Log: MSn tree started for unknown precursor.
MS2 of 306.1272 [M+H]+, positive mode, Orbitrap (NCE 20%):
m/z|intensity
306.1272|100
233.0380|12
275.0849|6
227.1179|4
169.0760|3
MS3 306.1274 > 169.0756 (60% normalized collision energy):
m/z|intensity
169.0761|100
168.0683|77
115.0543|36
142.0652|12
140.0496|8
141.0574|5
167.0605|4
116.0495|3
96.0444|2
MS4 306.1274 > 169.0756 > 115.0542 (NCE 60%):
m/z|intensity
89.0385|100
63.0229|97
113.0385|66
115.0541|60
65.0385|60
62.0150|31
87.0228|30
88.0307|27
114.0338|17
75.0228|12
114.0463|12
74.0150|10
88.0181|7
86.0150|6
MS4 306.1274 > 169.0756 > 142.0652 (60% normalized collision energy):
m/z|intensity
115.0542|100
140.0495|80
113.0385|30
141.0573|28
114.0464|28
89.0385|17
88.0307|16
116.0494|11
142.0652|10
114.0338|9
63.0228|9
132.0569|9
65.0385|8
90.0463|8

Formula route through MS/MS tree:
C15H20N3O2S+ -(C4H11NO2S)-> C11H9N2+ -(C2H2N2)-> C9H7+
C15H20N3O2S+ -(C4H11NO2S)-> C11H9N2+ -(CHN)-> C10H8N+
{"formula": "C15H19N3O2S", "smiles": "CC(C)c1cccc(Nc2ncccc2S(=O)(=O)NC)c1"}
